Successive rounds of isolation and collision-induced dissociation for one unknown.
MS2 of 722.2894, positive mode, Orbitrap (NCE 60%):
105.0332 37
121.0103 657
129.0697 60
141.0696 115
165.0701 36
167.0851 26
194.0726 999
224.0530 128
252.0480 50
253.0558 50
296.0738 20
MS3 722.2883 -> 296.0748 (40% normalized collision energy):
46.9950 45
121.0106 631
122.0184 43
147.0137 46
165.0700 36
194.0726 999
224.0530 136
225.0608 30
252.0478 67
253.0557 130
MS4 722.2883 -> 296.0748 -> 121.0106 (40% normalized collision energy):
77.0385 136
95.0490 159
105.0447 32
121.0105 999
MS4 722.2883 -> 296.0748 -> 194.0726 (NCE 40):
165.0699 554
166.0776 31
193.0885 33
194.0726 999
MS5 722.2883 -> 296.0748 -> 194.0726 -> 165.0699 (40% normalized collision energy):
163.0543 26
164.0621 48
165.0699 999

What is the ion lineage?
C41H44N3O7S+ -(C24H30N2O5)-> C17H14NO2S+ -(C3H4NOS)-> C14H10O+ -(CHO)-> C13H9+
adduct	[M+H]+
formula	C41H43N3O7S
class	Organoheterocyclic compounds > Azoles > Oxazoles
smiles	O=C(CCCCCCC(=O)Nc1ccc(C2OC(CSc3nc(-c4ccccc4)c(-c4ccccc4)o3)CC(c3ccc(CO)cc3)O2)cc1)NO
name	Tubacin
